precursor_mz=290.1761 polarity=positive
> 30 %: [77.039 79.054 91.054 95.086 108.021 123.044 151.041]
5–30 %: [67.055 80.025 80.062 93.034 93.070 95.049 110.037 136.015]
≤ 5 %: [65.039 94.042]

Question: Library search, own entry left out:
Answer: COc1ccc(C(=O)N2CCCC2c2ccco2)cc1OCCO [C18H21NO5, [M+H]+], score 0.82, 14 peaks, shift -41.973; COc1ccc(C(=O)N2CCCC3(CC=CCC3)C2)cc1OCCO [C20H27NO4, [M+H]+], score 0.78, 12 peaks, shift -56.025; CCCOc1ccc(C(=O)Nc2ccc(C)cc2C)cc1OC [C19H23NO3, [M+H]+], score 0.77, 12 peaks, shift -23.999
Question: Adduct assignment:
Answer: [M+H]+
Question: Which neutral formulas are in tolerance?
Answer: C10H23N7OS (+1.2 ppm), C17H23NO3 (+3.6 ppm), C12H24ClN5O (+6.5 ppm), C14H27NO3S (-8.1 ppm); 12 CHNOPSFCl formulas within 10 ppm
Question: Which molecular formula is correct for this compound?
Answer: C17H23NO3
Question: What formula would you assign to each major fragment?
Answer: 151.041 C8H7O3+; 123.044 C7H7O2+; 95.086 C7H11+; 93.070 C7H9+; 93.034 C6H5O+; 91.054 C7H7+; 79.054 C6H7+; 77.039 C6H5+
Question: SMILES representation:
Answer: C1(C(NC(=O)c2ccc(OCC)c(OC)c2)C2CC2)CC1
Question: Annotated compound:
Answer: N-(dicyclopropylmethyl)-4-ethoxy-3-methoxybenzamide
Question: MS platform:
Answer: Bruker timsTOF Pro 2
Question: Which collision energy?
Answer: 60 eV
Question: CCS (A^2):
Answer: 174.6
